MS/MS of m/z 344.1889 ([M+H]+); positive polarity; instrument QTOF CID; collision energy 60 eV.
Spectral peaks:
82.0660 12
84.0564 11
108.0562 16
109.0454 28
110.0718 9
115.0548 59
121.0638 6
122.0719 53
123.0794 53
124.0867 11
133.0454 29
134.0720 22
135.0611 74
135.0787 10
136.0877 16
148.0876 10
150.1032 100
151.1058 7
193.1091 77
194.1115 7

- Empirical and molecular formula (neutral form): C18H22FN5O
- What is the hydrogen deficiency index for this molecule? 10
- Identify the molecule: N-(4-fluoro-2,3-dihydro-1H-inden-1-yl)-4-(4-methyl-4H-1,2,4-triazol-3-yl)piperidine-1-carboxamide
- SMILES: C1CN(C(=O)NC2CCc3c(F)cccc32)CCC1c1nncn1C
